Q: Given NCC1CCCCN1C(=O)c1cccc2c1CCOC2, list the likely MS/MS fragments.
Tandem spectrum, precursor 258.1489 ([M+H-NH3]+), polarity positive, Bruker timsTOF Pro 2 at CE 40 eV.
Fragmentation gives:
[161.0605,1.00] = C10H9O2+, [228.1391,0.70] = C15H18NO+, [103.0550,0.67] = C8H7+, [258.1495,0.64] = C16H20NO2+, [105.0710,0.25] = C8H9+, [133.0657,0.23] = C9H9O+, [131.0499,0.15] = C9H7O+, [117.0701,0.08] = C9H9+, [77.0397,0.07] = C6H5+
Ion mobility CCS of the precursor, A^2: 169.2
